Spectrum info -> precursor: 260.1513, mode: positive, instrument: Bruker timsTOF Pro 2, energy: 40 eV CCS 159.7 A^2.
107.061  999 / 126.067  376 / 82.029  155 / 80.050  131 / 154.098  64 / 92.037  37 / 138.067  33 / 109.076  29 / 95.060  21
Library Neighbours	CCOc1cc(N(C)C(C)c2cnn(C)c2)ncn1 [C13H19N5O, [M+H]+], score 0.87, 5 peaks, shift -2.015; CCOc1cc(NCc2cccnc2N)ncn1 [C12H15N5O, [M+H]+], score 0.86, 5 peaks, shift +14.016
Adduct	[M+H]+
Candidate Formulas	C13H17N5O (+2.8 ppm), C11H22N3O2P (-3.6 ppm), C8H17F4N5 (+7.8 ppm); 8 CHNOPSFCl formulas within 10 ppm
Formula	C13H17N5O
Smiles	CCOc1cc(N(C)Cc2ccc(N)nc2)ncn1
